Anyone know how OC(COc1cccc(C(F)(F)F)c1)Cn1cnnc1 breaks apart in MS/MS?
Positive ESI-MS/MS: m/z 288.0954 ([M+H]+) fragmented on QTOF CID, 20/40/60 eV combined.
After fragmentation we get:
mz,intensity,formula
70.0403,15,C2H4N3+
82.0402,2,C3H4N3+
126.0668,15,
127.0361,4,
133.0457,4,
143.0308,4,C7H5F2O+
145.0266,20,C7H4F3+
153.0522,3,
163.0371,3,C7H6F3O+
175.0371,6,C8H6F3O+
199.0573,6,C10H9F2O2+
201.0528,3,C10H8F3O+
268.0899,30,C12H12F2N3O2+
288.0961,100,C12H13F3N3O2+
